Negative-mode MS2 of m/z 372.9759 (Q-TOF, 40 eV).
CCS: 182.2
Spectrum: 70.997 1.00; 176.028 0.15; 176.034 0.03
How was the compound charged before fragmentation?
[M-H]-
The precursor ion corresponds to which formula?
C15H10BrN4OS-
Formula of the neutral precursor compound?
C15H11BrN4OS
Number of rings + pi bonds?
12
Which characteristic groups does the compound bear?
amide, benzene ring, thiazole, pyrimidine, aryl bromide
Please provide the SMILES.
Cc1nc(-c2ncccn2)sc1C(=O)Nc1ccc(Br)cc1
